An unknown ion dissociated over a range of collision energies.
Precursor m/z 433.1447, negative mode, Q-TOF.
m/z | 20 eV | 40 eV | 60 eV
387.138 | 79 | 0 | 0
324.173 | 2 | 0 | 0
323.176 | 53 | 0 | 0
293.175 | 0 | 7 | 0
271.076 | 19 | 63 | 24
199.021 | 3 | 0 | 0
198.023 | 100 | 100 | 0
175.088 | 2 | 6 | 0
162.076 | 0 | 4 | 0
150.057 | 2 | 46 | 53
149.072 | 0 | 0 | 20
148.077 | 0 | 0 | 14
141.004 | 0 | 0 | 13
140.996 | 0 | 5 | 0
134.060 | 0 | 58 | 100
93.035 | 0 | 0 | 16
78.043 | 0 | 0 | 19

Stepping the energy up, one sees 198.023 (C8H8NO3S-) lose its lead to 134.060 (C8H8NO-).
{"adduct": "[M+HCOO]-", "fragments": "387.138 C20H23N2O4S-; 198.023 C8H8NO3S-; 134.060 C8H8NO-", "formula": "C20H24N2O4S", "smiles": "CNC(=O)c1ccc(S(=O)(=O)N(CCCO)C2CCc3ccccc32)cc1", "name": "4-[(2,3-dihydro-1H-inden-1-yl)(3-hydroxypropyl)sulfamoyl]-N-methylbenzamide"}
